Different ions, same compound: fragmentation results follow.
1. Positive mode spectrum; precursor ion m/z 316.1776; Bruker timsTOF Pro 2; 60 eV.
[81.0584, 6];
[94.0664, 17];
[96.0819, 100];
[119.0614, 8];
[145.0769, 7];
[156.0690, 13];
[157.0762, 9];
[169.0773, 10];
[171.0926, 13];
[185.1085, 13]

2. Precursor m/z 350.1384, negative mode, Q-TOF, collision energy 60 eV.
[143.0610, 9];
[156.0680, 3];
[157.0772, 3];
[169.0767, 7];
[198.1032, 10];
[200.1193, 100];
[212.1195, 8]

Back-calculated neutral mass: 315.1703 from 316.1776 as [M+H]+; 315.1690 from 350.1384 as [M+Cl]-.
Which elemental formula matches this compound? C16H21N5O2. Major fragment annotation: from the [M+H]+ precursor, 185.1085 C12H13N2+, 171.0926 C11H11N2+, 156.0690 C10H8N2+, 96.0819 C6H10N+, 94.0664 C6H8N+. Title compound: {3-[4-(1H-1,3-benzodiazol-2-yl)piperidin-1-yl]propanoyl}urea. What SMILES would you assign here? NC(=O)NC(=O)CCN1CCC(c2nc3ccccc3[nH]2)CC1.
